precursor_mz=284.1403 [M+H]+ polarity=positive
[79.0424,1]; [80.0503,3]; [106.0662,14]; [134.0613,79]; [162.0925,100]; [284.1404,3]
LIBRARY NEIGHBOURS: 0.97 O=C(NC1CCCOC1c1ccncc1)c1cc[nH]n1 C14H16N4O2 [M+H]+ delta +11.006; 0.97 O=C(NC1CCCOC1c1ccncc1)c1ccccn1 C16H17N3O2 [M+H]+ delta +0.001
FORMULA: C16H17N3O2
FRAGMENTS: 162.0925 C10H12NO+; 134.0613 C8H8NO+; 106.0662 C7H8N+
RDBE: 10
SMILES: O=C(NC1CCCOC1c1ccncc1)c1ccncc1
INSTRUMENT: Bruker timsTOF Pro 2
COLLISION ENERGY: 20/40/60 eV combined
CCS: 169.5
